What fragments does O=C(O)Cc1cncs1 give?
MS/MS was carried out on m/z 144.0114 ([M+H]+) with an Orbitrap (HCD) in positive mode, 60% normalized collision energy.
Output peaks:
productMz 44.9792 i 54 / productMz 54.0336 i 50 / productMz 55.0177 i 24 / productMz 70.9947 i 235 / productMz 72.0025 i 361 / productMz 98.0057 i 104 / productMz 99.0134 i 999 / productMz 126.0006 i 31
